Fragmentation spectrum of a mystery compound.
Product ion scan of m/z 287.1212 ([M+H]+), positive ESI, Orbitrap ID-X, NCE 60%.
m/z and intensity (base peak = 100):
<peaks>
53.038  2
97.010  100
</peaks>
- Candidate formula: C16H18N2OS
- Structure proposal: O=c1cccc2n1CC1CC2CN(Cc2cccs2)C1
